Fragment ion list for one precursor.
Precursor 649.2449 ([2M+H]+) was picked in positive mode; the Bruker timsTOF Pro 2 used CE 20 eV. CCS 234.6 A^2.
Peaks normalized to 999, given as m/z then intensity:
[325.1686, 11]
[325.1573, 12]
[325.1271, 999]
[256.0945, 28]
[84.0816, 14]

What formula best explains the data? C15H15F3N4O. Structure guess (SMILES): c1(F)cc(CC(=O)N2CCC(n3ccnn3)CC2)c(F)cc1F.
